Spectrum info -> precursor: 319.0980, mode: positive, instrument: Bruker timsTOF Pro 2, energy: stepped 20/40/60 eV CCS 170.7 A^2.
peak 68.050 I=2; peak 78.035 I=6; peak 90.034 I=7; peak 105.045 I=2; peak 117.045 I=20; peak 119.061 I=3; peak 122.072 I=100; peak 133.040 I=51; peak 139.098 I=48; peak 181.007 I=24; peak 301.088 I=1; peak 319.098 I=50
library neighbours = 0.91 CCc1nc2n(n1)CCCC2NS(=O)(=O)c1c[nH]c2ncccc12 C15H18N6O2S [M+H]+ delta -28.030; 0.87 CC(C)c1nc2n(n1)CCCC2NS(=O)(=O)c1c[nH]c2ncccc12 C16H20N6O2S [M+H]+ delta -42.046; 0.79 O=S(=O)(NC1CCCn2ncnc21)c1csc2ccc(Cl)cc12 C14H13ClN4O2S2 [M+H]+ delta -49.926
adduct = [M+H]+
candidate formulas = C10H15FN6O3S (-1.0 ppm), C13H11F5N4 (+1.1 ppm), C11H21Cl2FN2O3 (-1.9 ppm), C13H14N6O2S (+2.6 ppm); 74 CHNOPSFCl formulas within 10 ppm
formula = C13H14N6O2S
groups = sulfonamide; pyridine
smiles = S(=O)(=O)(NC1CCCn2ncnc21)c1c[nH]c2ncccc12
